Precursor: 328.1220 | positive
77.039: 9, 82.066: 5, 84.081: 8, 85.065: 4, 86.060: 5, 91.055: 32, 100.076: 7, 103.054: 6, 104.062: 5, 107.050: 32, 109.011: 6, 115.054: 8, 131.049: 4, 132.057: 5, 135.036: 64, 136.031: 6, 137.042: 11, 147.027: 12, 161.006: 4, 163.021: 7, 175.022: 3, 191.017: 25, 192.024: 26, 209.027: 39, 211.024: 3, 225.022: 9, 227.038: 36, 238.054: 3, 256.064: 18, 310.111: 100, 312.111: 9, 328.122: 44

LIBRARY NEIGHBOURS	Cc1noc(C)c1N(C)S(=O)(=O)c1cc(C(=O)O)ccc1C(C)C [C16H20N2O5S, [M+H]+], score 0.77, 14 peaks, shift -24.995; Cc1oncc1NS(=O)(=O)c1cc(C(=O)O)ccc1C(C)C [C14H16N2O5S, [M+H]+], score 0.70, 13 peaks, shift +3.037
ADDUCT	[M+H]+
NEUTRAL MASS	327.1140
FORMULA	C15H21NO5S
PRECURSOR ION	C15H22NO5S+
DIAGNOSTIC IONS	91.055 = benzyl/tropylium, 77.039 = phenyl
GROUPS	carboxylic acid; alcohol; sulfonamide; benzene ring; pyrrolidine
SMILES	CC(C)c1ccc(C(=O)O)cc1S(=O)(=O)N1CCC(O)C1C
INSTRUMENT	Bruker timsTOF Pro 2
COLLISION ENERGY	stepped 20/40/60 eV
CCS	172.0
